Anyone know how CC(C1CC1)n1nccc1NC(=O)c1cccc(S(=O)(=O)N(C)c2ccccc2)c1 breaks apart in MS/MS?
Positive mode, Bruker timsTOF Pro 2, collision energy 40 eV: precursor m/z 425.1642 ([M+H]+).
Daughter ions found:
(339.0913 | 4)(C17H15N4O2S+) (275.1247 | 3) (255.1415 | 3) (252.0655 | 6) (210.0904 | 6) (187.0751 | 56) (170.0608 | 3) (169.0629 | 16) (109.0779 | 3) (107.0732 | 100)(C7H9N+) (106.0642 | 18)(C7H8N+) (69.0678 | 3)
